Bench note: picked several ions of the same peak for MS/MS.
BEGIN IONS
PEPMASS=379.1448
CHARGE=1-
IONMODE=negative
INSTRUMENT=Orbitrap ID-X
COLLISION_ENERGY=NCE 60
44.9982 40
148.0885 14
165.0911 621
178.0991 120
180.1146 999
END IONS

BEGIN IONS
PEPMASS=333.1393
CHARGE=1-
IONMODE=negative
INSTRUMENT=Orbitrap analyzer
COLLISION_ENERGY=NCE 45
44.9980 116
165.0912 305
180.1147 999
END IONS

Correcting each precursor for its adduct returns 334.1466 from 379.1448 as [M+HCOO]-; 334.1466 from 333.1393 as [M-H]-.
Formula	C16H22N4O2S
Fragments	from the [M-H]- precursor, 180.1147 C9H14N3O-
Smiles	CC(NC(=O)Nc1cc(C2CCCOC2)nn1C)c1cccs1
